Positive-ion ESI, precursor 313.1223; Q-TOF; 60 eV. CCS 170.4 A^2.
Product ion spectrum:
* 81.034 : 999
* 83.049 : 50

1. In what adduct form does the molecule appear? [M+H]+
2. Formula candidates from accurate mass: C14H20N2O4S (+2.1 ppm), C16H21ClO4 (+7.0 ppm), C14H21ClN4S (-8.1 ppm); 50 CHNOPSFCl formulas within 10 ppm
3. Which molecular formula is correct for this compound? C14H20N2O4S
4. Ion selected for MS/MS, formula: C14H21N2O4S+
5. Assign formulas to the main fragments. 83.049 C5H7O+, 81.034 C5H5O+
6. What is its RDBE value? 6
7. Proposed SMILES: CC1CC1C(=O)N1CC(CS(=O)(=O)NCc2ccco2)C1
